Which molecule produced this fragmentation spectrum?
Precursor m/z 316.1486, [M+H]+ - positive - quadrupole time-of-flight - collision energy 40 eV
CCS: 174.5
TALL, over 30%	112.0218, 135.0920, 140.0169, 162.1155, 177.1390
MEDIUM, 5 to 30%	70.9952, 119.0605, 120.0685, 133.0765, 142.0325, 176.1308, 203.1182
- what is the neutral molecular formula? C17H21N3OS
- Assigned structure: C1C(C)CN(C(=O)Cc2csc(C)n2)c2ccccc2N1C
